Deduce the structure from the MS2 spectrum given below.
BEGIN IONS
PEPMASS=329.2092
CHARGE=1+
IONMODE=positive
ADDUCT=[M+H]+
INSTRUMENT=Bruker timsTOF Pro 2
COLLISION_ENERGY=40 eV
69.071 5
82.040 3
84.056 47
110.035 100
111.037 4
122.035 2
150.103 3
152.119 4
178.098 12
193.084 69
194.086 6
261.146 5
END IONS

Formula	C17H24N6O
Smiles	CC(C1CC1)n1cc(NC(=O)Nc2cnn(C3CCCC3)c2)cn1
